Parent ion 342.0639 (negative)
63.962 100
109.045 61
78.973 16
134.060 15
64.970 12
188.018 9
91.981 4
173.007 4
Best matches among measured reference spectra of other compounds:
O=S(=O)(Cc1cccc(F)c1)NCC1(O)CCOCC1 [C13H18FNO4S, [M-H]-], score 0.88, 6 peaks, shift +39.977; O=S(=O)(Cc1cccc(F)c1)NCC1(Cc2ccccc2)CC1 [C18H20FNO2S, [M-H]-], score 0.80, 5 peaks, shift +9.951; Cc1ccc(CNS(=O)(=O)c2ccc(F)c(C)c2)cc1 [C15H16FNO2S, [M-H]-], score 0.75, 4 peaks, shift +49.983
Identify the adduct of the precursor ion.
[M-H]-
Which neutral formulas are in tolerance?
C15H18FNO3S2 (-0.1 ppm), C12H14ClF4N3O2 (+0.3 ppm), C10H13N7O5S (+3.8 ppm), C10H19ClF4NO3P (-4.5 ppm); 46 CHNOPSFCl formulas within 5 ppm
Formula:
C15H18FNO3S2
What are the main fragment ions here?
173.007 C7H6FO2S-; 109.045 C7H6F-; 91.981 CH2NO2S-; 78.973 HNO2S-; 64.970 HO2S-; 63.962 O2S-
Loss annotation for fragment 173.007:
C8H11NOS
Record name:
1-(3-fluorophenyl)-N-{2-hydroxy-2-[(thiophen-3-yl)methyl]propyl}methanesulfonamide
Give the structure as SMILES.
c1cc(F)cc(CS(=O)(=O)NCC(C)(O)Cc2ccsc2)c1
MS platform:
Orbitrap ID-X
Which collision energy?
NCE 60%
